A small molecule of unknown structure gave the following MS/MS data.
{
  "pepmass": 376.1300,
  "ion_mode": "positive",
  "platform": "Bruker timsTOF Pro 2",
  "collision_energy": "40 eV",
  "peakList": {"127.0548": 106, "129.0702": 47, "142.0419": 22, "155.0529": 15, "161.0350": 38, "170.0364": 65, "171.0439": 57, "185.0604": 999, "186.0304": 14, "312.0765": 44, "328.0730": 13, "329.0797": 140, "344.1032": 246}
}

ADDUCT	[M+H]+
NEUTRAL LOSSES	CH4O (methanol) to 344.1032
FORMULA	C21H17N3O4
SMILES	COC(=O)c1n[nH]c2ccc(NC(=O)c3cc4ccccc4cc3OC)cc12
